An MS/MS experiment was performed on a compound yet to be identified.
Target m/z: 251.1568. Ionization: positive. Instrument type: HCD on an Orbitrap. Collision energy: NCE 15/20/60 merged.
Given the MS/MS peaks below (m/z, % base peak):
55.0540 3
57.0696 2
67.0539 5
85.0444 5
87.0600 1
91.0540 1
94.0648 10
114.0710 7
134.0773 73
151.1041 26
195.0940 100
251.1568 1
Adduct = [M+H]+
Formula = C11H20F2N2O2
Smiles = CC(C)(C)OC(=O)NCC1CCC(F)(F)CN1
